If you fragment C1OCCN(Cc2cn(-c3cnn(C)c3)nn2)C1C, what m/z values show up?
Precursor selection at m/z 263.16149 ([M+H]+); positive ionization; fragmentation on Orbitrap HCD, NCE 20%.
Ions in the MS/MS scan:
strong (>30%): 134.07121 [C7H8N3+]
medium (5-30%): 102.09122 [C5H12NO+] 107.06023 114.09126 [C6H12NO+] 128.10689 138.09137 235.15579 263.16193 [C12H19N6O+]
